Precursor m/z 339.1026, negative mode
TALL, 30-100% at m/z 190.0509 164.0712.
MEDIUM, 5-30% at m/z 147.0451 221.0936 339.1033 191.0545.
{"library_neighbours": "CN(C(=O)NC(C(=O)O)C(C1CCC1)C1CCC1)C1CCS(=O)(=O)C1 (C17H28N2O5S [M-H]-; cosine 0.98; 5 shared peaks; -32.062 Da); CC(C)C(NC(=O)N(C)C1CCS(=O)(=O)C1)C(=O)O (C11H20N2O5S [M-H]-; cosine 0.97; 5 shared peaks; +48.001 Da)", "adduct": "[M-H]-", "neutral_mass": "340.1093", "formula": "C15H20N2O5S", "smiles": "c1ccccc1CC(NC(=O)N(C)C1CCS(=O)(=O)C1)C(=O)O", "instrument": "Bruker timsTOF Pro 2", "collision_energy": "20 eV", "ccs": "179.8"}
